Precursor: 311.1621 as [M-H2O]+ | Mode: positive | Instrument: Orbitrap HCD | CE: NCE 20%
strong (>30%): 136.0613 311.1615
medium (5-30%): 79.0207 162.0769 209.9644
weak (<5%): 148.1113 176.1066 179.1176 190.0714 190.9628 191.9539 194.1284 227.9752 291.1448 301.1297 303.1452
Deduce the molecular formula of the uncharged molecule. C18H23N3O3. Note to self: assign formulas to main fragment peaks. 179.1176 C10H15N2O+. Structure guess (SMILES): COc1cc(=O)[nH]cc1C(=O)N1CCCCCC1c1cccn1C.
